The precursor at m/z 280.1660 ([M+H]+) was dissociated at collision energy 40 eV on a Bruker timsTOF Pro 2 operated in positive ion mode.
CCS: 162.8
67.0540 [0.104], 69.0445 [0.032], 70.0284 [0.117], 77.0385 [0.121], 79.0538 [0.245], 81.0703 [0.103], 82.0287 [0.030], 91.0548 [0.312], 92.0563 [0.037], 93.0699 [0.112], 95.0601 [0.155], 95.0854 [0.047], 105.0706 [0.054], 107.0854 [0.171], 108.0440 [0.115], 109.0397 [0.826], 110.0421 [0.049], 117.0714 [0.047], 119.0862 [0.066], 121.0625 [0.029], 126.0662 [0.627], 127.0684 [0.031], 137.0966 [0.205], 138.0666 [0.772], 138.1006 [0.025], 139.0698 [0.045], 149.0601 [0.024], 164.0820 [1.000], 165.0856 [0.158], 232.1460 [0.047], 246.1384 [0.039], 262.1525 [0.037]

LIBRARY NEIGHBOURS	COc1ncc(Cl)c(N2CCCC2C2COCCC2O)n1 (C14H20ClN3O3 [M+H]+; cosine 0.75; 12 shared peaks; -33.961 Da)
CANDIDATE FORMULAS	C14H21N3O3 (+1.5 ppm), C12H26NO4P (-4.4 ppm), C9H22ClN7O (+4.6 ppm), C13H26ClNO3 (-5.0 ppm), C12H18FN7 (-7.3 ppm); 10 CHNOPSFCl formulas within 10 ppm
FORMULA	C14H21N3O3
FRAGMENTS	164.0820 C8H10N3O+; 138.0666 C6H8N3O+; 109.0397 C5H5N2O+
SMILES	COc1ccnc(NCC2(C3(O)CCOCC3)CC2)n1
